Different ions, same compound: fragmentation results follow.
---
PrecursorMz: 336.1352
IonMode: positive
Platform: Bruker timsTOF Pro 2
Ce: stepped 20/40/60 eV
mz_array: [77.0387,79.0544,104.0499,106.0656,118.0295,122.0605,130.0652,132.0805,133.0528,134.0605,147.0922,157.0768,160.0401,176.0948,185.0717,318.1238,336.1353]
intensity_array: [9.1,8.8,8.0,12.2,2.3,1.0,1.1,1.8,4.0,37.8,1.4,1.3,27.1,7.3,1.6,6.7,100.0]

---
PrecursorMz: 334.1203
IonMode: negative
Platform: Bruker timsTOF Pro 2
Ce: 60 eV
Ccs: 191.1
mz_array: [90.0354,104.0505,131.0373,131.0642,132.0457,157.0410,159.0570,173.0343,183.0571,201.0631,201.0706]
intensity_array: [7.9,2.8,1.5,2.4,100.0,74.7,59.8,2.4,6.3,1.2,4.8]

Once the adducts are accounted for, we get 335.1279 from 336.1352 as [M+H]+, 335.1276 from 334.1203 as [M-H]-.
FORMULA: C19H17N3O3
FRAGMENTS: from the [M-H]- precursor, 183.0571 C11H7N2O-, 159.0570 C9H7N2O-, 157.0410 C9H5N2O-, 132.0457 C8H6NO-, 90.0354 C6H4N-
SMILES: Cc1ccc2oc(C(=O)Nc3ccc4c(c3)CCCC(=O)N4)cc2n1
NAME: 5-methyl-N-(2-oxo-2,3,4,5-tetrahydro-1H-1-benzazepin-7-yl)furo[3,2-b]pyridine-2-carboxamide
